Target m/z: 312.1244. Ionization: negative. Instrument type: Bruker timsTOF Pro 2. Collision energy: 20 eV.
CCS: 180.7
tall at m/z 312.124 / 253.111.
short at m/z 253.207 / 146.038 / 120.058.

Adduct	[M-H]-
Formula	C18H19NO4
Groups	carboxylic acid; amide; methoxy; benzene ring
Smiles	COc1ccc(C)cc1CC(=O)NCc1ccc(C(=O)O)cc1
Name	4-{[2-(2-methoxy-5-methylphenyl)acetamido]methyl}benzoic acid
